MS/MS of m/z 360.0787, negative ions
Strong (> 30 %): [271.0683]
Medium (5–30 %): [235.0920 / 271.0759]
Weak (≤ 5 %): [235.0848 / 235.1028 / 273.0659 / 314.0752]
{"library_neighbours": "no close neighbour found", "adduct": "[M+HCOO]-", "formula": "C13H18ClN3O2S", "precursor_ion": "C14H19ClN3O4S-", "smiles": "NC(=O)N1CCCC(C(=O)NCCc2ccc(Cl)s2)C1", "instrument": "Bruker timsTOF Pro 2", "collision_energy": "20 eV", "ccs": "182.7"}
